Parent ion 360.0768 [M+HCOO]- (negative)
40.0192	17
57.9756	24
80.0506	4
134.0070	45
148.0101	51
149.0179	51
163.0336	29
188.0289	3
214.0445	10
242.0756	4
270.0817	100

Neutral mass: 315.0790
Possible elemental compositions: C12H15FN3O4P (+0.6 ppm), C11H17ClF3N3S (+0.7 ppm), C14H13N5O2S (-1.3 ppm); 27 CHNOPSFCl formulas within 5 ppm
What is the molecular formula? C14H13N5O2S
Give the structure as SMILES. O=C(O)c1cn(C2CCN(c3nc4ccccc4s3)C2)nn1
MS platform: Orbitrap ID-X, MSn scans merged into one pseudo-MS2
Collision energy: merged NCE 15/20/40/60
